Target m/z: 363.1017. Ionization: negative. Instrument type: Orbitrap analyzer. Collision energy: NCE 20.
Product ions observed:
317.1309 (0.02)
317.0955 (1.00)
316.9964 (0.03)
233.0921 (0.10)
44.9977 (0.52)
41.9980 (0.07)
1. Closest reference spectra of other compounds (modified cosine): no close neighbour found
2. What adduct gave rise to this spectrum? [M+HCOO]-
3. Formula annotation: C16H18N2O3S
4. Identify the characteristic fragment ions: 41.9980 = cyanate
5. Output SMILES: COc1c(C)cccc1C(=O)NCCNC(=O)c1cccs1
